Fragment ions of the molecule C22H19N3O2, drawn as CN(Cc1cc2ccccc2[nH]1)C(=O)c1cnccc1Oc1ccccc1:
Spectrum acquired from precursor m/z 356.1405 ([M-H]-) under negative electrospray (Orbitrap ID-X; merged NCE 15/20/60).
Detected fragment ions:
93.034:100[C6H5O-] 94.029:6[C5H4NO-] 106.066:15 170.061:6[C11H8NO-] 227.082:11[C13H11N2O2-]
